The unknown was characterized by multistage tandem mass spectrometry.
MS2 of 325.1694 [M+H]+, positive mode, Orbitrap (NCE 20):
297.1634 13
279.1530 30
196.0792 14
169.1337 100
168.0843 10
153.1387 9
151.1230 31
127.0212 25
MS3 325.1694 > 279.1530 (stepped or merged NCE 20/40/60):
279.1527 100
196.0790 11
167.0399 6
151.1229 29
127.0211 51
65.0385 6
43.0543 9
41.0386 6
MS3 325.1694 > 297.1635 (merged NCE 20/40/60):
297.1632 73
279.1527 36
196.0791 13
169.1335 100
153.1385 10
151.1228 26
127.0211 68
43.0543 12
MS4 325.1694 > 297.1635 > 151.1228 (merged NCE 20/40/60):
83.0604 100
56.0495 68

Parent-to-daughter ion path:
C15H25N4O2S+ -(H2N2O)-> C15H23N2OS+
C15H25N4O2S+ -(N2)-> C15H25N2O2S+ -(C6H10O2S)-> C9H15N2+
What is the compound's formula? C15H24N4O2S
Which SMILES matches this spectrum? CCCc1nnsc1C(=O)N1CCN(CC(O)C2CC2)CC1
